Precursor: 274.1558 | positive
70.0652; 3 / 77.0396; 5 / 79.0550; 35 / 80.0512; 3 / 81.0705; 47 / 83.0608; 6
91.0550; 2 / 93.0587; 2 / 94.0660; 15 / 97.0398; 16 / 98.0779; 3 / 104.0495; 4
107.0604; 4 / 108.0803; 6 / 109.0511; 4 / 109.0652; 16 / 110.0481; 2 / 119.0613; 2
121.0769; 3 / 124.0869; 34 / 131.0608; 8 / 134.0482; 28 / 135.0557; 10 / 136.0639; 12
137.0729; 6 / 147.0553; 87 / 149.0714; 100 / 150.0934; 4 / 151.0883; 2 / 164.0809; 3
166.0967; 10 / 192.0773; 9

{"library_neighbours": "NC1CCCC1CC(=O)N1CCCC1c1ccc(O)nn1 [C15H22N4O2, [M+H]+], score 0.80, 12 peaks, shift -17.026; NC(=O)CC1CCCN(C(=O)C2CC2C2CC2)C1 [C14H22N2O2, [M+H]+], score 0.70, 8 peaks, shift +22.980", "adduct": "[M+H-H2O]+", "neutral_mass": "291.1583", "formula": "C15H21N3O3", "fragments": "149.0714 C8H9N2O+; 147.0553 C8H7N2O+; 81.0705 C6H9+", "smiles": "CC(O)(CC(=O)N1CCCC1c1ccc(O)nn1)C1CC1", "instrument": "Bruker timsTOF Pro 2", "collision_energy": "40 eV", "ccs": "163.8"}
